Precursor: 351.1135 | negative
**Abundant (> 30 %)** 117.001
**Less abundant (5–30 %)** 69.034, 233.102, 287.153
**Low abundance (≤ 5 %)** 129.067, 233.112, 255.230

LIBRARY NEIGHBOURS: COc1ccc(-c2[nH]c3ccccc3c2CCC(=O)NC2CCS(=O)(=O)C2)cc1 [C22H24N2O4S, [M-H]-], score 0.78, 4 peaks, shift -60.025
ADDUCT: [M-H]-
NEUTRAL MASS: 352.1205
FORMULA: C15H20N4O4S
GROUPS: sulfone; methoxy; tertiary amine; pyridine
NAME: 3-[(2-methoxyethyl)({[3-(pyridin-3-yl)-1,2,4-oxadiazol-5-yl]methyl})amino]-1lambda6-thiolane-1,1-dione
SMILES: COCCN(Cc1nc(-c2cccnc2)no1)C1CCS(=O)(=O)C1
INSTRUMENT: Bruker timsTOF Pro 2
COLLISION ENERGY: 20 eV
CCS: 183.4
